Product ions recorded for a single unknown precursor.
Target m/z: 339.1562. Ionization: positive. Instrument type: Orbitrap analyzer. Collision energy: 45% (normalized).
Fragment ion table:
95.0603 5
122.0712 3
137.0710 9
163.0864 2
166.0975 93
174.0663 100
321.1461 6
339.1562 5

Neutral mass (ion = [M+H]+): 339.1562 - 1.0073 = 338.1489 Da.
Taking C17H18N6O2 from the 27 candidates at 5 ppm (-0.6 ppm error, RDBE 12).
Peak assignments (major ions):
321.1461 C17H17N6O+, loss of water (H2O)
174.0663 C9H8N3O+, loss of C8H11N3O
166.0975 C8H12N3O+, loss of C9H7N3O
These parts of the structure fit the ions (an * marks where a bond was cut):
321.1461 *CCN(CC*)c1cc(C(=O)Nc2ccc3nc(C)[nH]c3c2)ncn1
174.0663 *C(=O)Nc1ccc2nc(C)[nH]c2c1
166.0975 *c1cc(N2CCOCC2)ncn1
Result: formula C17H18N6O2, SMILES Cc1nc2ccc(NC(=O)c3cc(N4CCOCC4)ncn3)cc2[nH]1
